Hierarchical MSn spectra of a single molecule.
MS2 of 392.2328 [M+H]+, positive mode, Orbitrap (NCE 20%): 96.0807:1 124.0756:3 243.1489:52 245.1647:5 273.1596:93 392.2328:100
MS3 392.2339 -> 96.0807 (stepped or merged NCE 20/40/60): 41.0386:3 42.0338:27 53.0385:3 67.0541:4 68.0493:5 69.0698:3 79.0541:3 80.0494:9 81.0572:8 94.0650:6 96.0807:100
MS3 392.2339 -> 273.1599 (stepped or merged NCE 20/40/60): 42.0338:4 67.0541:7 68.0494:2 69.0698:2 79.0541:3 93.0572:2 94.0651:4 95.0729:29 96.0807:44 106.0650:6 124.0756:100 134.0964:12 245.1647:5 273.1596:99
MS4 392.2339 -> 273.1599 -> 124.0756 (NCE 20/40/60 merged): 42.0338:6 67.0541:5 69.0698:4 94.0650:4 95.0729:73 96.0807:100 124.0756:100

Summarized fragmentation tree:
C24H30N3O2+ -(C18H20N2O2)-> C6H10N+
C24H30N3O2+ -(C8H9N)-> C16H21N2O2+ -(C9H11NO)-> C7H10NO+
Q: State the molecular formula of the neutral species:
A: C24H29N3O2
Q: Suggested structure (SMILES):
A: Cc1cc(C)cc(NC(=O)CN2CCC(C(=O)N3CCc4ccccc43)CC2)c1
